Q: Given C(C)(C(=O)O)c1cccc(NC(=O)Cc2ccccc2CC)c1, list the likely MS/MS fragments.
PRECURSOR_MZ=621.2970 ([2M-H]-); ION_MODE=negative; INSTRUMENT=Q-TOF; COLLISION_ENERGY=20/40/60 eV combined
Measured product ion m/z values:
{"peak_list": [[310.1449,31,"C19H20NO3-"],[266.1554,100,"C18H20NO-"],[145.0660,30,"C10H9O-"],[120.0822,25,"C8H10N-"],[119.0865,12,"C9H11-"]]}
